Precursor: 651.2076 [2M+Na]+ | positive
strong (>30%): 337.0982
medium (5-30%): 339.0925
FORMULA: C17H18N2O2S
FRAGMENTS: 337.0982 C17H18N2NaO2S+
INSTRUMENT: Bruker timsTOF Pro 2
COLLISION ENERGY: 20 eV
CCS: 249.9
